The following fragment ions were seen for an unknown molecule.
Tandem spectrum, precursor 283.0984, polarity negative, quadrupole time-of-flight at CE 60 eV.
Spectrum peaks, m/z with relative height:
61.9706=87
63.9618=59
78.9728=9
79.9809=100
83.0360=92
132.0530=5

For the [M-H]- case the neutral comes to 283.0984 + 1.0073 = 284.1057 Da.
Elemental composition C10H16N6O2S (+0.5 ppm, RDBE 6), picked from 35 formulas within 10 ppm.
Subformula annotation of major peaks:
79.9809 H2NO2S-, loss of C10H13N5
78.9728 HNO2S-, loss of C10H14N5
63.9618 O2S-, loss of C10H15N6
61.9706 NOS-, loss of C10H15N5O
Annotated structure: 1-({5-ethyl-[1,2,4]triazolo[1,5-a]pyrimidin-7-yl}amino)propane-2-sulfonamide (C10H16N6O2S), CCc1cc(NCC(C)S(N)(=O)=O)n2ncnc2n1
A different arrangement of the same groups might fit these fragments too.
